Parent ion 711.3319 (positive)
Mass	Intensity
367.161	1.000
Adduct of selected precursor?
[2M+Na]+
Formula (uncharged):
C17H23F3N2O2
What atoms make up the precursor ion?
C34H46F6N4NaO4+
Instrument:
Bruker timsTOF Pro 2
Which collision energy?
20 eV
Collision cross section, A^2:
249.7
